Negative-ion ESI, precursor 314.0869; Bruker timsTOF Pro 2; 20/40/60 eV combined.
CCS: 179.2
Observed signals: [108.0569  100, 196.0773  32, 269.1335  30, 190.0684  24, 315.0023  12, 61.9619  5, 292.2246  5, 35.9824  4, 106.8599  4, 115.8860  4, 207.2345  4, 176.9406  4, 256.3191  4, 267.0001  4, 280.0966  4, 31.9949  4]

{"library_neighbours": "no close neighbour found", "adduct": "[M-H]-", "formula": "C14H18FNO4S", "name": "N-{[(2R,3S)-2-(4-fluorophenyl)oxolan-3-yl]methyl}-2-methanesulfonylacetamide", "smiles": "CS(=O)(=O)CC(=O)NCC1CCOC1c1ccc(F)cc1"}
